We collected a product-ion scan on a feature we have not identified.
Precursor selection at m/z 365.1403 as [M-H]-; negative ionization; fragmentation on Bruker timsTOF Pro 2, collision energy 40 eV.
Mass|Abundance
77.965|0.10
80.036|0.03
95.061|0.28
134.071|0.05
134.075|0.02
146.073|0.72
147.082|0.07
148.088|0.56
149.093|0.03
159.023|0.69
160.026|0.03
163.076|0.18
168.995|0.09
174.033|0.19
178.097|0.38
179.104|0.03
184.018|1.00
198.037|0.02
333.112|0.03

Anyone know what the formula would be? C15H22N6O3S
Deduced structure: COC1CC(c2nc(C3CC3)n[nH]2)N(S(=O)(=O)c2cnn(C)c2C)C1
